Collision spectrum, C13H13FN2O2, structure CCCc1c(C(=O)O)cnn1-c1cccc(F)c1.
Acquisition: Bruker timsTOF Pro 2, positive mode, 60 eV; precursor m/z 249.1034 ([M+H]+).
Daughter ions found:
big peaks (> 30 %): [75.023, 95.030, 109.045, 135.048, 148.056]
mid-size peaks (5–30 %): [74.015, 83.030, 101.039, 107.029, 108.037, 120.037, 122.041, 128.050, 134.041, 146.041, 147.048, 173.051, 175.067]
